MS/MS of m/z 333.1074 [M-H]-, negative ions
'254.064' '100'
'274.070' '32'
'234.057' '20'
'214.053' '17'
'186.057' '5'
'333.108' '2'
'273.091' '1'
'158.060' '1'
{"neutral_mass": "334.1140", "candidate_formulas": "C15H21F2O4P (+0.4 ppm), C9H23FN4O4S2 (+0.6 ppm), C14H17F3N2O4 (+1.9 ppm), C11H22Cl2F2N4O (+2.4 ppm); 74 CHNOPSFCl formulas within 10 ppm", "formula": "C14H17F3N2O4", "fragments": "274.070 C12H11F3NO3-, 234.057 C12H9FNO3-", "smiles": "Cc1cc(C(=O)N2CCCC(O)(CC(N)=O)C2)c(C(F)(F)F)o1", "name": "2-{3-hydroxy-1-[5-methyl-2-(trifluoromethyl)furan-3-carbonyl]piperidin-3-yl}acetamide", "instrument": "Bruker timsTOF Pro 2", "collision_energy": "20 eV", "ccs": "168.2"}
